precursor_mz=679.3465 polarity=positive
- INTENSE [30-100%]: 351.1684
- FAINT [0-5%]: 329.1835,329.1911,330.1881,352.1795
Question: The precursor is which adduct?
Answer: [2M+Na]+
Question: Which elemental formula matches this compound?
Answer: C19H24N2O3
Question: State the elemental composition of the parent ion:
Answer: C38H48N4NaO6+
Question: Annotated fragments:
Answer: 351.1684 C19H24N2NaO3+
Question: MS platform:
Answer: Bruker timsTOF Pro 2
Question: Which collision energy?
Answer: 40 eV
Question: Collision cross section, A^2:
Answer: 269.1
